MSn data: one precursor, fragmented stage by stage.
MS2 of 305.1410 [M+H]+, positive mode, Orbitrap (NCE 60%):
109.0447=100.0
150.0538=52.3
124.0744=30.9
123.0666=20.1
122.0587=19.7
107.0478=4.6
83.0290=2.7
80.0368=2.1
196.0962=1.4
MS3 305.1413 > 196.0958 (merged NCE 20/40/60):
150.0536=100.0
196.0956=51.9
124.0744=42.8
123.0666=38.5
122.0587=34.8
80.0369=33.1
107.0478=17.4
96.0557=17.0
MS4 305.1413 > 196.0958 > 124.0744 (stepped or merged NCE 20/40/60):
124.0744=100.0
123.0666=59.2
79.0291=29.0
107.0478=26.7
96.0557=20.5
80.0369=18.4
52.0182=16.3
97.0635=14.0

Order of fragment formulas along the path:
C15H18FN4O2+ -(C7H6F)-> C8H12N4O2+ -(C3H4O2)-> C5H8N4+
What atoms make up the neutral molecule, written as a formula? C15H17FN4O2
Which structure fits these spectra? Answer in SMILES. CCOC(=O)Nc1ccc(NCc2ccc(F)cc2)nc1N
Structure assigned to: Flupirtine
